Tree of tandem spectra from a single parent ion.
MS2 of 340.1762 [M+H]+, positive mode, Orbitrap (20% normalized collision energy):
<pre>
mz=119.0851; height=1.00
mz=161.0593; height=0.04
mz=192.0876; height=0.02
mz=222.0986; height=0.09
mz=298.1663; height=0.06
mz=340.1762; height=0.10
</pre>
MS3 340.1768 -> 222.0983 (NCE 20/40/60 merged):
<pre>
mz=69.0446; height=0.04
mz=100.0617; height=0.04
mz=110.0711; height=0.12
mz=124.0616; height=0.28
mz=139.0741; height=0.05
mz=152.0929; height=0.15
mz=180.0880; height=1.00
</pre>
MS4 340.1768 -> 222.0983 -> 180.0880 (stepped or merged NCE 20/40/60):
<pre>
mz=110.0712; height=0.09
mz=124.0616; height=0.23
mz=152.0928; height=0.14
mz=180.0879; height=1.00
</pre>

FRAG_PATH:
C18H22N5O2+ -(C9H10)-> C9H12N5O2+ -(C2H2O)-> C7H10N5O+
1. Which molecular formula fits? C18H21N5O2
2. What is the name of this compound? N-{5,6-DIMETHYL-7-OXO-4H,7H-[1,2,4]TRIAZOLO[1,5-A]PYRIMIDIN-2-YL}-N-[(4-ETHYLPHENYL)METHYL]ACETAMIDE
3. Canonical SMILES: CCc1ccc(CN(C(C)=O)c2nc3nc(C)c(C)c(=O)n3[nH]2)cc1
